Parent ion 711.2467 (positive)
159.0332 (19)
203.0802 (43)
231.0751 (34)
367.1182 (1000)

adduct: [2M+Na]+
formula: C17H17FN4O3
smiles: CC(NC(=O)N(C)Cc1ccco1)c1nc(-c2ccc(F)cc2)no1
instrument: Bruker timsTOF Pro 2
collision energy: 40 eV
ccs: 244.5
